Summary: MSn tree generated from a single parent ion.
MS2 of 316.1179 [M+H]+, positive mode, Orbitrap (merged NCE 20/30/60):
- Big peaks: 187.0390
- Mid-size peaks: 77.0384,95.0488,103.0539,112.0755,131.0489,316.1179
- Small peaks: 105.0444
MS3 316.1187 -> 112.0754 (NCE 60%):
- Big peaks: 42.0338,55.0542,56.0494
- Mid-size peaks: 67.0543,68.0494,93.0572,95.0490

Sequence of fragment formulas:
C17H18NO5+ -(C11H8O4)-> C6H10NO+
1. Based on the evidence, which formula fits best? C17H17NO5
2. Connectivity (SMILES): c1(Oc2ccc(C(=O)N3CCC(C(=O)O)CC3)o2)ccccc1
